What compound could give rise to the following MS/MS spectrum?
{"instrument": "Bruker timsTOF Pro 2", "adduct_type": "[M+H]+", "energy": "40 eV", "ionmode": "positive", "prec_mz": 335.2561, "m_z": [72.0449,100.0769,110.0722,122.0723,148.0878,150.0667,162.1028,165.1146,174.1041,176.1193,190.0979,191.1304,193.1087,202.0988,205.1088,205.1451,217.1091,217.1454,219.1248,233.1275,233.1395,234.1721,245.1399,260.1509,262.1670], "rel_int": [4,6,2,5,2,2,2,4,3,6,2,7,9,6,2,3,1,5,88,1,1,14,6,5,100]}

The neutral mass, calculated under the [M+H]+ assumption, is 335.2561 - 1.0073 = 334.2488 Da.
Within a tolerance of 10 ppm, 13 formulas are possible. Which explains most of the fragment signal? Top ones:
C14H31FN6O2 -1.3 ppm, 10%
C17H30N6O +2.1 ppm, 88%
C15H35N4O2P -2.8 ppm, 8%
C17H38N2S2 +3.5 ppm, 43%
Peak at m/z 234.1721: consistent with C12H20N5+ from C17H30N6O, impossible for C17H38N2S2.
Fragment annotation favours C17H30N6O, with a +2.1 ppm error and RDBE of 6.
Subformula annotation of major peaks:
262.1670 C13H20N5O+, loss of diethylamine (C4H11N)
245.1399 C13H17N4O+, loss of C4H14N2
234.1721 C12H20N5+, loss of C5H11NO
219.1248 C11H15N4O+, loss of C6H16N2
202.0988 C11H12N3O+, loss of C6H19N3
193.1087 C9H13N4O+, loss of C8H18N2
191.1304 C10H15N4+, loss of C7H16N2O
176.1193 C10H14N3+, loss of C7H17N3O
100.0769 C5H10NO+, loss of C12H21N5
Fragment-to-structure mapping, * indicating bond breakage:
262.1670 *C(=O)N1CCCC(c2cc(N3CCNCC3)[nH]n2)C1
234.1721 *N1CCCC(c2cc(N3CCNCC3)[nH]n2)C1
100.0769 *C(=O)N(CC)CC
The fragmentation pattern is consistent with CCN(CC)C(=O)N1CCCC(c2cc(N3CCNCC3)[nH]n2)C1, formula C17H30N6O.
